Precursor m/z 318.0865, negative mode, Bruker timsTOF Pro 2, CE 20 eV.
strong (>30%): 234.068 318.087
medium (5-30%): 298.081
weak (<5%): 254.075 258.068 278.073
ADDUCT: [M-H]-
NEUTRAL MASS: 319.0932
CANDIDATE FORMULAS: C16H12F3N3O (+1.7 ppm), C8H19F2N5O2S2 (-3.3 ppm), C10H17N5O5S (-4.0 ppm); 61 CHNOPSFCl formulas within 10 ppm
FORMULA: C16H12F3N3O
NAME: 3,3,3-trifluoro-N-[4-(1H-indazol-1-yl)phenyl]propanamide
SMILES: O=C(CC(F)(F)F)Nc1ccc(-n2ncc3ccccc32)cc1
